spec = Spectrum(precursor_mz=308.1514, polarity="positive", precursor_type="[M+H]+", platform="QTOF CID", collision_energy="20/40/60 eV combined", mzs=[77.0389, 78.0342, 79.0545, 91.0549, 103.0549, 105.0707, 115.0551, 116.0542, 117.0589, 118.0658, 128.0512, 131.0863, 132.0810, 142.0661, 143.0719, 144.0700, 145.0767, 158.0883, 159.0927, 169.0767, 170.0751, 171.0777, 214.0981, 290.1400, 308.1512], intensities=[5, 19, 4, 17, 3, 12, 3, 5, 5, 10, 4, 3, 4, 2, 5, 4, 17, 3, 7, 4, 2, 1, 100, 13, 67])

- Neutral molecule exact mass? 307.1433
- Suggest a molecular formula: C17H17N5O
- Which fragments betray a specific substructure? 77.0389 = phenyl
- Which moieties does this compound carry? amide, benzene ring, pyridine
- Structure, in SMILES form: C(=O)(Nc1ccccn1)c1nn(-c2ccc(C)cc2C)nc1C
